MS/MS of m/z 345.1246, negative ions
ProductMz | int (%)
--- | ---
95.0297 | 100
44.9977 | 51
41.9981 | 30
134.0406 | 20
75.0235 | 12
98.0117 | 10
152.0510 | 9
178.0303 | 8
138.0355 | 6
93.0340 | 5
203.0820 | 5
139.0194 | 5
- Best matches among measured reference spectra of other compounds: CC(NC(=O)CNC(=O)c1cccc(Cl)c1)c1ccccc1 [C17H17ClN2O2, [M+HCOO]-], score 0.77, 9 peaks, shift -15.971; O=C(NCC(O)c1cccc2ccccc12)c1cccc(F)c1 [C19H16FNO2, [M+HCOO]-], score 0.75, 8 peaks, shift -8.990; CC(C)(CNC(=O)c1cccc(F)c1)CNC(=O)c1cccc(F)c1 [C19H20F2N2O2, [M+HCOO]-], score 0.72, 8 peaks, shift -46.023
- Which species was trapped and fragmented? [M+HCOO]-
- Neutral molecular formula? C17H17FN2O2
- What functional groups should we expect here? amide, benzene ring, aryl fluoride
- Structure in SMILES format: CC(NC(=O)CNC(=O)c1cccc(F)c1)c1ccccc1
- Which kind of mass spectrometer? Orbitrap ID-X
- CE: 60% (normalized)
